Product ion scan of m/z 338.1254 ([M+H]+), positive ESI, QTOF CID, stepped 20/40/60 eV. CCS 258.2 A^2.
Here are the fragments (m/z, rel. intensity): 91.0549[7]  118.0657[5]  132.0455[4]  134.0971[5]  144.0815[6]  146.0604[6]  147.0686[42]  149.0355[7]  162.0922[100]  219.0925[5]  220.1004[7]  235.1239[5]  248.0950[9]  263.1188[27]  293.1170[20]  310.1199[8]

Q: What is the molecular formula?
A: C17H15N5O3
Q: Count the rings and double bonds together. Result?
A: 13
Q: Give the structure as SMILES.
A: Cc1cccc(N(C)C(=O)c2cn(-c3cccc([N+](=O)[O-])c3)nn2)c1
